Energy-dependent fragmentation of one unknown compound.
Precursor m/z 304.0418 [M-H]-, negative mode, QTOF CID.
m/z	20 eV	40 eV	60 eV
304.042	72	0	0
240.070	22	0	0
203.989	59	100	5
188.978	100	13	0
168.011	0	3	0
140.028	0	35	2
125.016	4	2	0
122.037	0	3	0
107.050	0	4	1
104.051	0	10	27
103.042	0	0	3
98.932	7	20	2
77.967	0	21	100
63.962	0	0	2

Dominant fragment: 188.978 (C7H6ClO2S-) at low energy, 77.967 (NO2S-) at high energy.
1. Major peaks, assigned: 240.070 C11H14NO3S-, 203.989 C7H7ClNO2S-, 188.978 C7H6ClO2S-, 77.967 NO2S-
2. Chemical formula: C12H16ClNO4S
3. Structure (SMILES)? Cc1cccc(S(=O)(=O)NC(C(=O)O)C(C)C)c1Cl
